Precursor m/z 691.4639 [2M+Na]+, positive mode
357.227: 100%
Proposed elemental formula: C18H30N4O2
Which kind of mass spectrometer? Bruker timsTOF Pro 2
Collision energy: 40 eV
Collision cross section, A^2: 275.9
